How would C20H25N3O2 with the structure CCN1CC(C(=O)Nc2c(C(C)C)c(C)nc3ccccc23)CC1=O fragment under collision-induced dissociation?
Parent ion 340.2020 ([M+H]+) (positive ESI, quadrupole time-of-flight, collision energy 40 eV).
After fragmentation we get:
# big peaks [30-100%]
201.1397 [C13H17N2+], 202.1265, 255.1503 [C16H19N2O+]
# mid-size peaks [5-30%]
283.1452 [C17H19N2O2+], 186.1174 [C12H14N2+], 185.1083 [C12H13N2+], 186.0922, 112.0768 [C6H10NO+], 197.1082 [C13H13N2+], 213.1031 [C13H13N2O+], 237.1402 [C16H17N2+], 295.1454 [C18H19N2O2+], 187.0999
# small peaks [0-5%]
84.0456 [C4H6NO+], 160.0768, 340.2033 [C20H26N3O2+], 209.1079 [C14H13N2+], 159.0924 [C10H11N2+], 172.0768, 210.1145 [C14H14N2+]
